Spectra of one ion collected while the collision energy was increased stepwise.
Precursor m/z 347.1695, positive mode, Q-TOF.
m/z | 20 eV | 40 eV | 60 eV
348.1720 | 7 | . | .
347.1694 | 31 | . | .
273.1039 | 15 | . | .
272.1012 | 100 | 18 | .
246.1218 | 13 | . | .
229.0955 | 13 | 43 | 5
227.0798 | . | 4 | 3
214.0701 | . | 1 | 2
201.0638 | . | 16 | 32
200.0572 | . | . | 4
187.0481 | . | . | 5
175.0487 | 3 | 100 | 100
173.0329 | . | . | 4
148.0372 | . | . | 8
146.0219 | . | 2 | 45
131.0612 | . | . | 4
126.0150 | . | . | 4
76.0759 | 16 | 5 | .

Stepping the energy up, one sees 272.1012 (C12H13F3N3O+) lose its lead to 175.0487 (C7H6F3N2+).
In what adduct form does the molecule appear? [M+H]+. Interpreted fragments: 272.1012 C12H13F3N3O+, 246.1218 C11H15F3N3+, 229.0955 C11H12F3N2+, 201.0638 C9H8F3N2+, 175.0487 C7H6F3N2+, 146.0219 C6H3F3N+, 76.0759 C3H10NO+. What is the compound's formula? C15H21F3N4O2. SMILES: CC(O)CNC(=O)NC1CCN(c2ccc(C(F)(F)F)cn2)CC1. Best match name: 3-(2-hydroxypropyl)-1-{1-[5-(trifluoromethyl)pyridin-2-yl]piperidin-4-yl}urea.
